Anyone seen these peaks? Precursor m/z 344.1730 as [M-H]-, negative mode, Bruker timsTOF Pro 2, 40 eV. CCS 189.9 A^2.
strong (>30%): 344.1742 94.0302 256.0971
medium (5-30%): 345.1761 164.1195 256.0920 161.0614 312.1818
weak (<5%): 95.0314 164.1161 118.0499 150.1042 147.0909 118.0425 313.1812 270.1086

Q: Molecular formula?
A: C17H23N5O3
Q: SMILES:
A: CCN1CCOC(CNC(=O)c2cc[nH]c(=O)c2)C1c1ccnn1C
